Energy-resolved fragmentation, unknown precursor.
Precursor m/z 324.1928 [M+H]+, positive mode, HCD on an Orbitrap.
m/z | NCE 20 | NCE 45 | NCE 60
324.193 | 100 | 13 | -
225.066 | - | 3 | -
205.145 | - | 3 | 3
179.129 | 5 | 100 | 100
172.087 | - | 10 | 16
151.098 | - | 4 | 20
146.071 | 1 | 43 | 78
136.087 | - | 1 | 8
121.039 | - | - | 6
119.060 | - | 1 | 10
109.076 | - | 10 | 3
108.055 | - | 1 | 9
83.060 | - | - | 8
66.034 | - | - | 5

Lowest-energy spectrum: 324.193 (C17H22N7+) on top. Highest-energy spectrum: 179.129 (C9H15N4+) on top.
What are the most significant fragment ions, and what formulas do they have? 179.129 C9H15N4+, 172.087 C10H10N3+, 151.098 C7H11N4+, 146.071 C8H8N3+
Chemical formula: C17H21N7
SMILES: C1CN(c2nc(C)cc(NCC)n2)CCN1c1cc(C#N)ccn1
